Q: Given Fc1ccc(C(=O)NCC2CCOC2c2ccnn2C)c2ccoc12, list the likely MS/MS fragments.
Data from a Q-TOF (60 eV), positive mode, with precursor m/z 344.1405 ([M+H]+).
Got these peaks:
**major (> 30 %)** 107.0297 [C7H4F+] / 135.0248 [C8H4FO+] / 163.0214
**moderate (5–30 %)** 83.0502 [C5H7O+] / 94.0658 / 95.0608 [C5H7N2+] / 106.0656 [C7H8N+] / 107.0609 [C6H7N2+] / 119.0616 / 121.0770 / 122.0844 / 123.0920 [C7H11N2+] / 134.0842 [C8H10N2+] / 135.0924 / 153.1031
CCS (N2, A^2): 177.6
